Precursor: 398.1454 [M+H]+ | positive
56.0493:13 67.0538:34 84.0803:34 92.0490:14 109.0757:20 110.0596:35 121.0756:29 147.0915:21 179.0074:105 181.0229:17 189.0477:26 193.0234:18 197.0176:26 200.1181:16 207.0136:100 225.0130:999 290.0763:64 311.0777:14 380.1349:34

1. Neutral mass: 397.1373
2. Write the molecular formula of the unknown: C20H20FN5OS
3. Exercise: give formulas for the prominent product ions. 380.1349 C20H19FN5S+; 290.0763 C14H13FN3OS+; 179.0074 C8H4FN2S+; 110.0596 C6H8NO+; 84.0803 C5H10N+; 67.0538 C5H7+
4. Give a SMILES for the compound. Cc1cccc(NCC2CCCN2C(=O)c2csc(-c3ncccc3F)n2)n1
5. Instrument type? Orbitrap ID-X
6. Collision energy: NCE 60%
